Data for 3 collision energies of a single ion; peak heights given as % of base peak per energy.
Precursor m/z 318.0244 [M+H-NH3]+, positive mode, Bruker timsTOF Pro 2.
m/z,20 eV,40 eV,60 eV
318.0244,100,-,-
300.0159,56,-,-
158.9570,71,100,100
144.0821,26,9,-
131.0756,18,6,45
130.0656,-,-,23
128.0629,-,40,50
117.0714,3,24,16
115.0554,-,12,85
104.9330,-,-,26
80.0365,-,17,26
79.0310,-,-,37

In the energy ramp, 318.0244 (C14H13BrN3O+) starts as the base peak and 158.9570 (C4H4BrN2+) ends as it.
Neutral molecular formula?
C14H15BrN4O
Q: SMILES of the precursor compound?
NC1c2ccccc2CC1NC(=O)Cn1cc(Br)cn1
